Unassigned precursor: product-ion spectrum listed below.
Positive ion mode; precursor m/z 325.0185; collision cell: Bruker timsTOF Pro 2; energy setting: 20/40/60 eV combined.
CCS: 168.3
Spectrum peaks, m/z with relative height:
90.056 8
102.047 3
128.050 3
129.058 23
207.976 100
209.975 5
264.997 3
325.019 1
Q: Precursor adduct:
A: [M+H]+
Q: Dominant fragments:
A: 264.997 C11H10BrN2O+, 207.976 C9H7BrN+, 129.058 C9H7N+, 90.056 C3H8NO2+
Q: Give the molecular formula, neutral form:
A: C13H13BrN2O3
Q: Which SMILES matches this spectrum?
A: COC(=O)CNC(=O)Cc1c[nH]c2cc(Br)ccc12
